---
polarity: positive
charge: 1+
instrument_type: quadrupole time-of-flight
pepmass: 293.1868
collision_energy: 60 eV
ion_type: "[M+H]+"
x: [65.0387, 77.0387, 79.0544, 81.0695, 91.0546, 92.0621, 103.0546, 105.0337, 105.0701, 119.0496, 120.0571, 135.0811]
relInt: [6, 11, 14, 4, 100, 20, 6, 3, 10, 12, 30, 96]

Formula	C16H24N2O3
Fragments	135.0811 C9H11O+; 120.0571 C8H8O+; 119.0496 C8H7O+; 105.0701 C8H9+; 92.0621 C7H8+; 91.0546 C7H7+; 79.0544 C6H7+; 77.0387 C6H5+
Rdbe	6
Groups	alcohol; methoxy; urea; benzene ring; pyrrolidine
Smiles	COc1ccc(CNC(=O)N2CC(C)C(CO)C2)cc1C
Name	(3S,4S)-3-(hydroxymethyl)-N-[(4-methoxy-3-methylphenyl)methyl]-4-methylpyrrolidine-1-carboxamide
